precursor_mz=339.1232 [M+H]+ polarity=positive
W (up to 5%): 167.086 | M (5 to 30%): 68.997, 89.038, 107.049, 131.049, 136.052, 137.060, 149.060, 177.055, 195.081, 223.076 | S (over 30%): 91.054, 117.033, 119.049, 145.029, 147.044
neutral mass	338.1154
candidate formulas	C12H20ClFN4O4 (+0.6 ppm), C13H24ClN2O4P (-0.9 ppm), C20H18O5 (+1.5 ppm), C12H19F5O5 (+1.9 ppm); 35 CHNOPSFCl formulas within 5 ppm
formula	C20H18O5
fragments	195.081 C14H11O+; 177.055 C10H9O3+; 149.060 C9H9O2+; 147.044 C9H7O2+; 145.029 C9H5O2+; 119.049 C8H7O+; 117.033 C8H5O+; 91.054 C7H7+
class	Diarylheptanoids / Linear diarylheptanoids
np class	Shikimates and Phenylpropanoids > Diarylheptanoids
name	Demethoxycurcumin
smiles	c1cc(C=CC(=O)CC(=O)C=Cc2ccc(O)c(OC)c2)ccc1O
reported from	Curcuma longa, Etlingera elatior, Curcuma xanthorrhiza and 9 more
instrument	Orbitrap ID-X
collision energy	NCE 60%
